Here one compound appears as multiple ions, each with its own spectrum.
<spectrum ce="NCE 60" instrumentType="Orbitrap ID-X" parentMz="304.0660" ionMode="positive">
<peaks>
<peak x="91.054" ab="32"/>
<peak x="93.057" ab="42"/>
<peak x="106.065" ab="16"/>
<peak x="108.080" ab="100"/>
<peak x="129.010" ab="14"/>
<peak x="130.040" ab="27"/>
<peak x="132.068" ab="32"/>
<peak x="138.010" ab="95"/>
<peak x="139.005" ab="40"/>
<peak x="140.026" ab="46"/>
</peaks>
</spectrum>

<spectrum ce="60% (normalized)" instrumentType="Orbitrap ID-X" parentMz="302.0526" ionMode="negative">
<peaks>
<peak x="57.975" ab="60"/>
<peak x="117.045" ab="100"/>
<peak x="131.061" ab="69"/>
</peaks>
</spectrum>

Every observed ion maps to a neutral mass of 303.0587 from 304.0660 as [M+H]+; 303.0599 from 302.0526 as [M-H]-.
{"formula": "C15H14ClN3S", "fragments": "from the [M-H]- precursor, 57.975 CNS-", "smiles": "Cc1ccc(NC(=S)NN=Cc2ccccc2Cl)cc1"}
